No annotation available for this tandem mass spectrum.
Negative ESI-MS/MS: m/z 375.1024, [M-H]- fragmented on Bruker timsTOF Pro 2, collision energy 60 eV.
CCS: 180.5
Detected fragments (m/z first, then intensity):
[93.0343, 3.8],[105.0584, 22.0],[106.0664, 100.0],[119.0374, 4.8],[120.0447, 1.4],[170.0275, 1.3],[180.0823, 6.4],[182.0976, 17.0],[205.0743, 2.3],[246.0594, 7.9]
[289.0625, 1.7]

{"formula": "C18H20N2O5S", "rdbe": "10", "smiles": "O=S(=O)(Nc1cccc(C)c1)c1cccc(C(=O)NCC(C)C(=O)O)c1"}
